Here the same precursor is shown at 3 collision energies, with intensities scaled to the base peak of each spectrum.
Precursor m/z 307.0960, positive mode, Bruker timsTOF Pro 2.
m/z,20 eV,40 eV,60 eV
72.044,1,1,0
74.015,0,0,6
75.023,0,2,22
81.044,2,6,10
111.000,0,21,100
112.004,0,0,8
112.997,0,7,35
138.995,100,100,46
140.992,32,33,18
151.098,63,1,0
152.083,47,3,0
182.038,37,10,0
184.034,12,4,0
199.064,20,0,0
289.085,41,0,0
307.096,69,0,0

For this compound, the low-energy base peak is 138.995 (C7H4ClO+) and the high-energy base peak is 111.000 (C6H4Cl+).
{"adduct": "[M+H]+", "fragments": "289.085 C14H14ClN4O+, 199.064 C9H12ClN2O+, 182.038 C9H9ClNO+, 152.083 C7H10N3O+, 151.098 C7H11N4+, 138.995 C7H4ClO+, 111.000 C6H4Cl+, 75.023 C6H3+", "formula": "C14H15ClN4O2", "smiles": "O=C(Cn1cccn1)NCCNC(=O)c1ccccc1Cl"}
